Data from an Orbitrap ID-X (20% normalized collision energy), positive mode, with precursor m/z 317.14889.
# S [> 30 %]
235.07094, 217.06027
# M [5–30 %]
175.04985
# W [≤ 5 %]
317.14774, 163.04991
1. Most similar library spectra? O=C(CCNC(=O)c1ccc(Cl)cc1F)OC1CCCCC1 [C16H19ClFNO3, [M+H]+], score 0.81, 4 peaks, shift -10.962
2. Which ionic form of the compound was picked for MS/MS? [M+H]+
3. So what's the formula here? C17H20N2O4
4. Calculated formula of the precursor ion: C17H21N2O4+
5. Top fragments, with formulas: 235.07094 C11H11N2O4+; 217.06027 C11H9N2O3+; 175.04985 C9H7N2O2+
6. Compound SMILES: O=C(CCn1[nH]c(=O)c2ccccc2c1=O)OC1CCCCC1
7. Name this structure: cyclohexyl 3-(1,4-dioxo-3H-phthalazin-2-yl)propanoate
